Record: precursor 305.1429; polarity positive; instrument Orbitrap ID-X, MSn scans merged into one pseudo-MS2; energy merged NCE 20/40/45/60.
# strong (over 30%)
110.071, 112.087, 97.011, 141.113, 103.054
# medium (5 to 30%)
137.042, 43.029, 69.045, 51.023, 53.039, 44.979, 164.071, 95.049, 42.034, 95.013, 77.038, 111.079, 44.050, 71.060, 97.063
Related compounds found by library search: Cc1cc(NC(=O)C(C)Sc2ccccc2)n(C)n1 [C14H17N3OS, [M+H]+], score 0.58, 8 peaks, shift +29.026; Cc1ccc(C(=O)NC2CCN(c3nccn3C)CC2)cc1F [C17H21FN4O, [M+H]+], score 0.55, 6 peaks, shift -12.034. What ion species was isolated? [M+H]+. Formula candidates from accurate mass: C15H20N4OS (-0.5 ppm), C14H22ClFN2O2 (+0.8 ppm), C7H22ClFN8S (-1.5 ppm), C11H23ClF2N2O3 (-3.0 ppm), C12H21FN4O2S (-4.3 ppm); 16 CHNOPSFCl formulas within 5 ppm. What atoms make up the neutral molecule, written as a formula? C15H20N4OS. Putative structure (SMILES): CC(CNC(=O)C1CCCc2sccc21)c1nncn1C.
